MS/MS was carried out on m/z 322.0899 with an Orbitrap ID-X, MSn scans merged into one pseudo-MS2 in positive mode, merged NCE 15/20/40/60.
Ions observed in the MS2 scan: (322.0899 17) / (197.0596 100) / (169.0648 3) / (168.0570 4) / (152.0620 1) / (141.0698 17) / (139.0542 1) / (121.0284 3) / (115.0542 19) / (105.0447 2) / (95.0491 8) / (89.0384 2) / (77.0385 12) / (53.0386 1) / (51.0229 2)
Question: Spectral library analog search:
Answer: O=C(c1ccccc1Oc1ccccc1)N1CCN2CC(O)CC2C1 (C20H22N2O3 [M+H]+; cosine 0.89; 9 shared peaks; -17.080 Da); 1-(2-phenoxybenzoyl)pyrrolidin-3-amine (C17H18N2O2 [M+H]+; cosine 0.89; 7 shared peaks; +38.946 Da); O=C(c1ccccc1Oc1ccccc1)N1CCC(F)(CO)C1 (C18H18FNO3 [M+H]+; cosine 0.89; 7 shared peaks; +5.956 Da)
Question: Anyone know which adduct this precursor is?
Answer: [M+H-H2O]+
Question: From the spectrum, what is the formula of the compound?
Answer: C19H17NO3S
Question: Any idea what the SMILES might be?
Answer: O=C(NCC(O)c1cccs1)c1ccccc1Oc1ccccc1
